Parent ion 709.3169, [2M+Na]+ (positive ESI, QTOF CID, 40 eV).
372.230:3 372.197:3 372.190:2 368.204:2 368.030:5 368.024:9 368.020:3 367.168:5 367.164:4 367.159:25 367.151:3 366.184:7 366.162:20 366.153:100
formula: C17H21N5O3
